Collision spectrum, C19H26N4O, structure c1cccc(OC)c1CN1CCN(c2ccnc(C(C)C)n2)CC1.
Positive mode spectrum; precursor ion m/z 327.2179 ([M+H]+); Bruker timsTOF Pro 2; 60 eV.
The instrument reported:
big peaks (> 30 %) | 164.119, 150.103, 122.084, 107.061, 91.054
mid-size peaks (5–30 %) | 121.076, 107.049, 95.060
CCS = 187.8
